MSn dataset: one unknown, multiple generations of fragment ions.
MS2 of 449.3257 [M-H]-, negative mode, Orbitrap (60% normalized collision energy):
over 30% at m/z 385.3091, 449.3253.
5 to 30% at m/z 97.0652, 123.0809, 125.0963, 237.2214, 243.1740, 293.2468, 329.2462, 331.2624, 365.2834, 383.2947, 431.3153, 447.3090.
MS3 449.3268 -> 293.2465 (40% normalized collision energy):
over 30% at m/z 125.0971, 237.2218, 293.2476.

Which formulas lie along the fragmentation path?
C27H45O5- -(C8H12O3)-> C19H33O2-
{"formula": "C27H46O5", "class": "Lipids and lipid-like molecules > Steroids and steroid derivatives > Bile acids, alcohols and derivatives", "smiles": "CCC1C(O)C2C(CC(O)C3(C)C(C(C)CC(C)C(=O)O)CCC23)C2(C)CCC(O)CC12"}
